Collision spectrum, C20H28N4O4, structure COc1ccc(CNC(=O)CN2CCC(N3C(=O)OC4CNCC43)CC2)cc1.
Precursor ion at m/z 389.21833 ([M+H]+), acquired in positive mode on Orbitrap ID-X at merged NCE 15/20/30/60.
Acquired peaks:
m/z: 44.04932, 68.04918, 91.05393, 98.09614, 121.06457, 181.09728, 224.13944, 389.21823
intensity: 4, 14, 3, 4, 100, 8, 7, 42
label: C2H6N+, C4H6N+, C7H7+, C6H12N+, C8H9O+, C9H13N2O2+, C11H18N3O2+, C20H29N4O4+
